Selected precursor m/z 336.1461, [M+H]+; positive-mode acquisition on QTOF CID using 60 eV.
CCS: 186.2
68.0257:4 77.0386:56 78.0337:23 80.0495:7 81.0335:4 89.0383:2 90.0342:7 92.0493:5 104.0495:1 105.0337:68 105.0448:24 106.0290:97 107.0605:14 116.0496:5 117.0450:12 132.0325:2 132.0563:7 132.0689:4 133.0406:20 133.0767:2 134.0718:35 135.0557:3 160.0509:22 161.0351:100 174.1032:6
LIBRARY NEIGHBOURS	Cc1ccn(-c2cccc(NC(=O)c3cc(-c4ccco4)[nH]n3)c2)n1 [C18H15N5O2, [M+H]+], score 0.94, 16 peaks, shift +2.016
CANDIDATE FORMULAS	C18H17N5O2 (+1.8 ppm), C8H23F2N7OS2 (+4.4 ppm), C10H22ClN9S (-5.7 ppm), C15H23F2NO3S (+6.4 ppm); 50 CHNOPSFCl formulas within 10 ppm
FORMULA	C18H17N5O2
SMILES	CC(C)n1ncc2ccc(NC(=O)c3cc(-c4ccco4)[nH]n3)cc21
